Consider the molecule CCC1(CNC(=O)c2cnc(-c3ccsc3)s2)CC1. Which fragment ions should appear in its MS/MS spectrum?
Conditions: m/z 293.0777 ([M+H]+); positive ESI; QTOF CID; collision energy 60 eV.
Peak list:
97.0118: 8
110.0065: 35
123.0146: 13
124.0224: 21
126.9679: 34
135.0146: 4
136.0225: 23
139.9754: 3
166.9866: 3 (C7H5NS2+)
167.9945: 100 (C7H6NS2+)
211.0007: 5 (C8H7N2OS2+)
